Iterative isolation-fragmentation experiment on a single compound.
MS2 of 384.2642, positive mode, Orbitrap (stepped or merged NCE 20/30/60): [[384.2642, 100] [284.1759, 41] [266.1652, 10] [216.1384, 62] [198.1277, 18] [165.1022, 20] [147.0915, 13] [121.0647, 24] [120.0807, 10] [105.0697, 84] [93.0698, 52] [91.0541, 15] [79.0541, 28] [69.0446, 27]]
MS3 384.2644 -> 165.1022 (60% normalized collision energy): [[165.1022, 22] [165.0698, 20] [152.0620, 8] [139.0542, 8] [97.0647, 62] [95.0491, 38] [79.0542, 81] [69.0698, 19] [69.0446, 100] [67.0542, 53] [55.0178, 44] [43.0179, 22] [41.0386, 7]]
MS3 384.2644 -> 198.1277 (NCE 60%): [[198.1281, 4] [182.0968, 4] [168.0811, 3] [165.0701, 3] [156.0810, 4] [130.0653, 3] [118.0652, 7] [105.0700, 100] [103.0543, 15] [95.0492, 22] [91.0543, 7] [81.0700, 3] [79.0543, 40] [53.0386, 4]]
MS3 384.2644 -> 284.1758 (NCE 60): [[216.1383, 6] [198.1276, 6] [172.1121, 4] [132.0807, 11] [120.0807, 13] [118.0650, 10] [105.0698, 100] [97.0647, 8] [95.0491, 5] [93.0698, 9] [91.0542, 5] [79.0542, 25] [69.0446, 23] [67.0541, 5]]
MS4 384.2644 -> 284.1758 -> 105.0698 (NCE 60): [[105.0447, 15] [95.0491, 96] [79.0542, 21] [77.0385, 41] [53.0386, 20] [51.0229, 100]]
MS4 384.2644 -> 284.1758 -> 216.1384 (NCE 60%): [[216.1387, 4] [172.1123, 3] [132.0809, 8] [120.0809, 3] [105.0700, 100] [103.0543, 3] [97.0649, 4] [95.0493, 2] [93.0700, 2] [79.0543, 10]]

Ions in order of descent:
C23H34N3O2+ -(C14H21NO)-> C9H13N2O+
C23H34N3O2+ -(C9H18N2O2)-> C14H16N+
C23H34N3O2+ -(C6H12O)-> C17H22N3O+ -(C9H13N3O)-> C8H9+
C23H34N3O2+ -(C6H12O)-> C17H22N3O+ -(C3H4N2)-> C14H18NO+
- Ionization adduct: [M+H]+
- Suggest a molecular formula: C23H33N3O2
- Molecular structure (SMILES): OC1CC(Cn2cccn2)CC1NCc1ccccc1COC1CCCCC1
